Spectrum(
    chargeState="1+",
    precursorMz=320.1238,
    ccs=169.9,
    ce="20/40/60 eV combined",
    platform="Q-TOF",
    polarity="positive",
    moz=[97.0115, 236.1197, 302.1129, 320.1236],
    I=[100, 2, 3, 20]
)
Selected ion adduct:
[M+H]+
What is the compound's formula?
C16H18FN3OS
Propose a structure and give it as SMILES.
O=C(NCC1CC(F)CN1Cc1cccs1)c1ccccn1
Compound:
N-{[(2S,4S)-4-fluoro-1-[(thiophen-2-yl)methyl]pyrrolidin-2-yl]methyl}pyridine-2-carboxamide
